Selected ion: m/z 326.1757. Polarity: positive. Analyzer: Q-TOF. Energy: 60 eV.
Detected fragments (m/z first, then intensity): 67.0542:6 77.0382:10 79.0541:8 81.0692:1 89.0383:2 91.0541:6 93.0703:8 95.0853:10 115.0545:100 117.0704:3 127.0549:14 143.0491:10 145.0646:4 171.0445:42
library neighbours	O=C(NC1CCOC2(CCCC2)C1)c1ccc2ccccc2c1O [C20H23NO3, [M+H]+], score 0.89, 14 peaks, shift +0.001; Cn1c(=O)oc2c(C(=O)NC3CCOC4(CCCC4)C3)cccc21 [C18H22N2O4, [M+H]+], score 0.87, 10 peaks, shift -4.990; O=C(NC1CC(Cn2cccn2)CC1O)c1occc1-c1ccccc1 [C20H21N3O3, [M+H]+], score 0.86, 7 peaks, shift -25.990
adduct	[M+H]+
candidate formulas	C12H25ClFN5O2 (+1.1 ppm), C20H23NO3 (+1.9 ppm), C10H21F2N7O3 (+3.2 ppm), C15H32ClNS2 (+6.0 ppm), C13H28FN3OS2 (+8.1 ppm); 29 CHNOPSFCl formulas within 10 ppm
formula	C20H23NO3
precursor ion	C20H24NO3+
fragments	171.0445 C11H7O2+, 143.0491 C10H7O+, 127.0549 C10H7+, 115.0545 C9H7+, 95.0853 C7H11+, 93.0703 C7H9+, 79.0541 C6H7+, 77.0382 C6H5+
rdbe	10
groups	amide, phenol, benzene ring
smiles	C12(CCCC1)CC(NC(=O)c1cc3ccccc3cc1O)CCO2
name	3-hydroxy-N-{6-oxaspiro[4.5]decan-9-yl}naphthalene-2-carboxamide
